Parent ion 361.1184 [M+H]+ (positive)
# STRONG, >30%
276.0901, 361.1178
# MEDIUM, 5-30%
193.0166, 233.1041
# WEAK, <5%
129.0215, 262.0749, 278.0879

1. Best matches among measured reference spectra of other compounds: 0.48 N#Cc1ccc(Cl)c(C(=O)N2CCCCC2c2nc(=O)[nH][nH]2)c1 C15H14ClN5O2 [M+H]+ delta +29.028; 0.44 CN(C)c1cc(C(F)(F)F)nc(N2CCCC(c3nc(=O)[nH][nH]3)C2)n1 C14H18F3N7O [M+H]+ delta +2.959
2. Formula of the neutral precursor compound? C16H17ClN6O2
3. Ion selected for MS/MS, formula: C16H18ClN6O2+
4. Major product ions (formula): 276.0901 C14H15ClN3O+; 193.0166 C9H6ClN2O+
5. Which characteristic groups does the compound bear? tertiary amine, pyridine, piperidine, pyrimidine, aryl chloride
6. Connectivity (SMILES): O=c1cc(CN2CCCCC2c2nc(=O)[nH][nH]2)nc2ccc(Cl)cn12
7. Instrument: Bruker timsTOF Pro 2
8. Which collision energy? 20 eV
9. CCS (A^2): 184.0
